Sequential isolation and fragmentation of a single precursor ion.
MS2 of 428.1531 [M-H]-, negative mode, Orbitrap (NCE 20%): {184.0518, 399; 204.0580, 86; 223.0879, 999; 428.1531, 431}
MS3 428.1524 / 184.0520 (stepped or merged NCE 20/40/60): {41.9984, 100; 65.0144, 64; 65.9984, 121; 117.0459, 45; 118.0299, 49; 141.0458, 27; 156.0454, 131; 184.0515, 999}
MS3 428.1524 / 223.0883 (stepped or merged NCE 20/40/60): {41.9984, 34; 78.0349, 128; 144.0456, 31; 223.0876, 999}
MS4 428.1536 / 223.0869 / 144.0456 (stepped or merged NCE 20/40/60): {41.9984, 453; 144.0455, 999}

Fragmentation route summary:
C24H19FN5O2-, minus C14H13FN2O gives C10H6N3O-
C24H19FN5O2-, minus C10H8FN3O gives C14H11N2O-, minus C5H5N gives C9H6NO-
What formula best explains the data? C24H20FN5O2. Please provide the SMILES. c1cccc(F)c1-c1[nH]ncc1C(=O)NC(C)c1ccc(NC(=O)c2ccncc2)cc1.
